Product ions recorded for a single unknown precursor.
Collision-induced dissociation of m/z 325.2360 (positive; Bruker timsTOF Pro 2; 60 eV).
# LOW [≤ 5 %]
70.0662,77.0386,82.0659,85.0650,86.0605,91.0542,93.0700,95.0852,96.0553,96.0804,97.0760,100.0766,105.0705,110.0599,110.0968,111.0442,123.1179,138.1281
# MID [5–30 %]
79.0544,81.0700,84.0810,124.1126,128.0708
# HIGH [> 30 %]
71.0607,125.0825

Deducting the [M+H]+ adduct from the precursor gives 325.2360 - 1.0073 = 324.2287 Da.
My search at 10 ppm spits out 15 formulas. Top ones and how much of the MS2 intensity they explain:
C12H29FN6O3 +0.6 ppm, 22%
C19H32O4 -4.1 ppm, 22%
C15H28N6O2 +4.2 ppm, 94%
C10H26F2N10 -7.0 ppm, 37%
C20H28N4 -8.2 ppm, 87%
Checked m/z 128.0708 again - fits C6H10NO2+ under C15H28N6O2, nothing fits under C20H28N4.
Taking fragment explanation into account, C15H28N6O2 ranks highest (+4.2 ppm; RDBE 5).
Working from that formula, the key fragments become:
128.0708 C6H10NO2+, loss of C9H19N5
125.0825 C5H9N4+, loss of C10H20N2O2
124.1126 C8H14N+, loss of C7H15N5O2
84.0810 C5H10N+, loss of C10H19N5O2
81.0700 C6H9+, loss of C9H20N6O2
79.0544 C6H7+, loss of C9H22N6O2
71.0607 C3H7N2+, loss of C12H22N4O2
Structural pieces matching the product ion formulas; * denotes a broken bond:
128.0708 *C(=O)N1CCCC1(*)CO
125.0825 *Cc1nnc(N(C)C)[nH]1
124.1126 *N1CCCC1(*)CC(C)C
Result: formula C15H28N6O2, SMILES C(C)(C)CC1(CO)CCCN1C(=O)NCc1nnc(N(C)C)[nH]1
